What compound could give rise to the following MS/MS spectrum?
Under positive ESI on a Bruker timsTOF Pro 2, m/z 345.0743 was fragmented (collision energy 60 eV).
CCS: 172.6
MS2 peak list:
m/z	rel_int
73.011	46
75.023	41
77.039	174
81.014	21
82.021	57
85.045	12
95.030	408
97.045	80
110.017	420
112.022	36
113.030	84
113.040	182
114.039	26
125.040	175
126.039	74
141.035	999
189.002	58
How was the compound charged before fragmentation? [M+H]+. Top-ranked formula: C14H17FN2O3S2. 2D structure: COc1ccc(S(=O)(=O)N(C)CCc2ncc(C)s2)c(F)c1.
